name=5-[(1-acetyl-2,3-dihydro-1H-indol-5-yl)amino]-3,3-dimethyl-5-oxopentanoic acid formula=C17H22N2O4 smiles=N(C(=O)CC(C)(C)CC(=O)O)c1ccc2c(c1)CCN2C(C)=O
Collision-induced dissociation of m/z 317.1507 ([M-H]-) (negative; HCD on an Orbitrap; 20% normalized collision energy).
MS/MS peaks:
(317.1487) 100 / (273.1593) 43 / (141.0546) 6 / (175.0863) 6 / (97.0650) 3
